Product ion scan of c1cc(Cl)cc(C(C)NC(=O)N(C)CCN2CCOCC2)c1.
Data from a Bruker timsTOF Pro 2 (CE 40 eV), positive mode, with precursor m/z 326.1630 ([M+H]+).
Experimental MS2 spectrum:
strong (>30%): 101.0714 [C4H9N2O+] 114.0917 [C6H12NO+]
medium (5-30%): 139.0312 [C8H8Cl+] 103.0546 [C8H7+] 145.1341 [C7H17N2O+]
Collision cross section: 172.8
